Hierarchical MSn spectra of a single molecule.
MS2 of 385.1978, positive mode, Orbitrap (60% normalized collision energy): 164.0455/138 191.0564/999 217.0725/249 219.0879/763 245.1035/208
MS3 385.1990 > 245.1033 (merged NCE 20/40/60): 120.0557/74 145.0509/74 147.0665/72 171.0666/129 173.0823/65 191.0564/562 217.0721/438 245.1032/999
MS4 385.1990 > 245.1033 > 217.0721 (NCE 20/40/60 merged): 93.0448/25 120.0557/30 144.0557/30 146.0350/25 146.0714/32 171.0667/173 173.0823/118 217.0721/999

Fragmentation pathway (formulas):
C19H25N6O3+ -(C7H12N2O)-> C12H13N4O2+ -(C2H4)-> C10H9N4O2+
{"adduct": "[M+H]+", "formula": "C19H24N6O3", "smiles": "N1(c2nc3cc(C(=O)O)cnc3n2CC)CCC(c2nc(C(C)C)no2)CC1"}
